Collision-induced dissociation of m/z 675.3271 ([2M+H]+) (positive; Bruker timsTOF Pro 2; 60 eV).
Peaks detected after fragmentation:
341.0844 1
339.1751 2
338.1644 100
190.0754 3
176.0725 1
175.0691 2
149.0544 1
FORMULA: C20H20FN3O
PRECURSOR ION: C40H41F2N6O2+
